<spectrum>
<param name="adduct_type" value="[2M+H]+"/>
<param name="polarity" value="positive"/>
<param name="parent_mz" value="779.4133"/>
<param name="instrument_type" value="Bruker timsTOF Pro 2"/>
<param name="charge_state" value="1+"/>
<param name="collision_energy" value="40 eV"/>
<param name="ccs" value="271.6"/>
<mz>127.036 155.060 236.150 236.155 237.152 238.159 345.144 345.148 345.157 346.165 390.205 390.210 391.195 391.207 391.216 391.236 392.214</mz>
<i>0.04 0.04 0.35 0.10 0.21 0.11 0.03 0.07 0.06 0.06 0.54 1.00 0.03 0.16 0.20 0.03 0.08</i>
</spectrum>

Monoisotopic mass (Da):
389.2027
Top-ranked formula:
C20H25F2N5O
Which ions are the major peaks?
390.210 C20H26F2N5O+, 236.150 C11H18N5O+
Note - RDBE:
10
Top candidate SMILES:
C1CN(C(CC)c2ccc(F)cc2F)CCN1c1ccc(C(=O)N(C)C)nn1
State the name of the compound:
6-{4-[1-(2,4-difluorophenyl)propyl]piperazin-1-yl}-N,N-dimethylpyridazine-3-carboxamide
